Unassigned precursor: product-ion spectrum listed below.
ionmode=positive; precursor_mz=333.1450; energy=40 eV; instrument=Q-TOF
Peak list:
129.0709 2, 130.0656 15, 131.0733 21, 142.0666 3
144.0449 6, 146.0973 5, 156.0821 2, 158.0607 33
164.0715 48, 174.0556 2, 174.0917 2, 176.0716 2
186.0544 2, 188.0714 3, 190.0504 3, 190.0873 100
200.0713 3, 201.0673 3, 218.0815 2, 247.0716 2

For [M+H]+ the neutral molecule weighs 333.1450 - 1.0073 = 332.1377.
Formula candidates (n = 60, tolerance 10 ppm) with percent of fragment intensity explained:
C17H20N2O5 +1.5 ppm, 99%
C10H18ClFN10 -3.4 ppm, 95%
C15H17FN6O2 -6.0 ppm, 99%
Tied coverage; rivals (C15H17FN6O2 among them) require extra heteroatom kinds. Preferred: C17H20N2O5, +1.5 ppm, RDBE 9.
Observed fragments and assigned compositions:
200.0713 C12H10NO2+, loss of C5H11NO3
190.0873 C11H12NO2+, loss of C6H9NO3
188.0714 C11H10NO2+, loss of C6H11NO3
164.0715 C9H10NO2+, loss of C8H11NO3
158.0607 C10H8NO+, loss of C7H13NO4
146.0973 C10H12N+, loss of C7H9NO5
144.0449 C9H6NO+, loss of C8H15NO4
131.0733 C9H9N+, loss of C8H12NO5
130.0656 C9H8N+, loss of C8H13NO5
Likely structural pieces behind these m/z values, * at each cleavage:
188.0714 *C(=O)c1ccc2c(c1)CCC(*)C(=O)N2
164.0715 *Cc1cc(C(=O)OC)ccc1N*
158.0607 *c1ccc2c(c1)CCC(*)C(=O)N2
Formula C17H20N2O5 - structure c12ccc(C(=O)OC)cc1CCC(NC(=O)OCC1CC1)C(=O)N2.
